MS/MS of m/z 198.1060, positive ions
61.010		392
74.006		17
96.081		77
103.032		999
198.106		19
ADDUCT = [M+H]+
FORMULA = C9H15N3S
FRAGMENTS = 103.032 C3H7N2S+; 96.081 C6H10N+
RDBE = 4
SMILES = C#CC(C)(C)N1CN=C(SC)NC1
INSTRUMENT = Orbitrap ID-X
COLLISION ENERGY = 20% (normalized)
